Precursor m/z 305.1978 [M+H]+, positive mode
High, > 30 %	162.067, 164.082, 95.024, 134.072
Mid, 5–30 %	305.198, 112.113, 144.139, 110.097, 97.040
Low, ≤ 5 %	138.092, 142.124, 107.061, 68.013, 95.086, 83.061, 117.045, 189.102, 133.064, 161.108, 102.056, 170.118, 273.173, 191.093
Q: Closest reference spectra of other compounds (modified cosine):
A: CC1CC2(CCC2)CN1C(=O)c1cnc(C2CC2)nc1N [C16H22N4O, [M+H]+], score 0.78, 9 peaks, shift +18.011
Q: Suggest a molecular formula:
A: C16H24N4O2
Q: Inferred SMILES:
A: COCC1CCCCN(C(=O)c2cnc(C3CC3)nc2N)C1
Q: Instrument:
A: Bruker timsTOF Pro 2
Q: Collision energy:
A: 40 eV
Q: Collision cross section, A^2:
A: 172.7
